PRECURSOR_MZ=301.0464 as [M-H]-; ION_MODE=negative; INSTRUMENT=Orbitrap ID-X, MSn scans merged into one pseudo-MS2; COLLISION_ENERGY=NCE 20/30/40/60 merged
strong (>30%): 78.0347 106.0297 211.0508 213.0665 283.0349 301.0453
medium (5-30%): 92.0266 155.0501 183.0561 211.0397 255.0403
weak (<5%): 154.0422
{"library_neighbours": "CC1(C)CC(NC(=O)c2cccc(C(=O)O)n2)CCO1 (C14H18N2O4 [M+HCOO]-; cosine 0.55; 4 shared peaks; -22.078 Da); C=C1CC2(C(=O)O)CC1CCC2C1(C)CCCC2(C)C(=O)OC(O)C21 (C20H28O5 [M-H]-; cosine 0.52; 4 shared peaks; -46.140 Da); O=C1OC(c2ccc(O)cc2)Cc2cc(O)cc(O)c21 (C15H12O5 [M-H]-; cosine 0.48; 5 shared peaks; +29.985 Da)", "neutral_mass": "302.0539", "candidate_formulas": "C14H10N2O6 (-0.7 ppm), C10H6F4N6O (-0.8 ppm), C20H8F2O (-2.1 ppm); 31 CHNOPSFCl formulas within 5 ppm", "formula": "C14H10N2O6", "class": "Azobenzenes", "groups": "carboxylic acid, phenol, benzene ring", "smiles": "O=C(O)c1cc(N=Nc2ccc(O)c(C(=O)O)c2)ccc1O", "name": "Olsalazine"}
